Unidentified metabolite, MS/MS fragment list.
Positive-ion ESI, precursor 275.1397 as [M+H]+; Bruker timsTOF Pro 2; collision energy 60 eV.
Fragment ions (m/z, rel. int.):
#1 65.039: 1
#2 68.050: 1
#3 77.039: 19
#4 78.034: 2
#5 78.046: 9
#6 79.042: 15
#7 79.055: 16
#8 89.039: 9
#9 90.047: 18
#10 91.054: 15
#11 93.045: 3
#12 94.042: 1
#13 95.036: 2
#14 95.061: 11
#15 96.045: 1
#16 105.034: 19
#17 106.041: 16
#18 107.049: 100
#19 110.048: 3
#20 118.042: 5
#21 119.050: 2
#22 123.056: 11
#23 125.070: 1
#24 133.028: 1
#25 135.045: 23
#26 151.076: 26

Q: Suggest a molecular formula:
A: C15H18N2O3
Q: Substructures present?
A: methoxy, aniline nitrogen, benzene ring, pyridine
Q: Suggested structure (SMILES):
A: COc1ccncc1NCc1ccc(OC)c(OC)c1
